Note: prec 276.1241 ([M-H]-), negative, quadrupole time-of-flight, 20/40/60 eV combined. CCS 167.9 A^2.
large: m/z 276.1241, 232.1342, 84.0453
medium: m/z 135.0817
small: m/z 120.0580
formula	C15H19NO4
smiles	COc1cc(CCNC(=O)C2(C(=O)O)CC2)ccc1C
